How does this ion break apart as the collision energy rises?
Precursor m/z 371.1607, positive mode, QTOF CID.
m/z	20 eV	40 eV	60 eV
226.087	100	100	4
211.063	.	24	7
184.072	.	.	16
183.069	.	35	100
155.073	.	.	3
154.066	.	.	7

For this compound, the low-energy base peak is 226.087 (C14H12NO2+) and the high-energy base peak is 183.069 (C12H9NO+).
Adduct: [M+H]+
Formula: C20H22N2O5
Smiles: COc1ccc(Nc2ccccc2C(=O)N2CCOC(CC(=O)O)C2)cc1
